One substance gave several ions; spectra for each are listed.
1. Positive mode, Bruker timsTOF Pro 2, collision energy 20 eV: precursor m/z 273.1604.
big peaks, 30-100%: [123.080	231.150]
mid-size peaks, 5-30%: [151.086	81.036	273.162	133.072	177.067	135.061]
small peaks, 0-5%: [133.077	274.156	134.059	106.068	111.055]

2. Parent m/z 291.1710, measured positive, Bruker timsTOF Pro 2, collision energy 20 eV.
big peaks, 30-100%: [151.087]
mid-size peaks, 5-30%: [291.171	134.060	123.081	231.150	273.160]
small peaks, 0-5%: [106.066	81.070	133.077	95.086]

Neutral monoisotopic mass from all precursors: 290.1637 from 273.1604 as [M+H-H2O]+; 290.1637 from 291.1710 as [M+H]+.
- Suggest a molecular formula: C16H22N2O3
- Exercise: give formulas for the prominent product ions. from the [M+H-H2O]+ precursor, 231.150 C14H19N2O+; 177.067 C9H9N2O2+; 151.086 C8H11N2O+; 133.077 C8H9N2+; 123.080 C8H11O+
- In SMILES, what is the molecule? N(C(=O)c1cc(CC)ccn1)C1(CC(=O)O)CCCCC1
